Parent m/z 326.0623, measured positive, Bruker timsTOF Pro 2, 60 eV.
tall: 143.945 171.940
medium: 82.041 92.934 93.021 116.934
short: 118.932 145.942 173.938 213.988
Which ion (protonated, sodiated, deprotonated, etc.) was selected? [M+H]+. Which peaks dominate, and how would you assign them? 171.940 C5H3BrNO+; 143.945 C4H3BrN+; 93.021 C3HN4+; 82.041 C3H4N3+. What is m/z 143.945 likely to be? C4H3BrN+. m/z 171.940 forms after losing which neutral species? C7H14N4. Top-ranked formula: C12H16BrN5O. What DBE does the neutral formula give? 7. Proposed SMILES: CC(C)n1cc(Br)cc1C(=O)N(C)Cc1nnc[nH]1. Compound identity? 4-bromo-N-methyl-1-(propan-2-yl)-N-[(4H-1,2,4-triazol-3-yl)methyl]-1H-pyrrole-2-carboxamide.
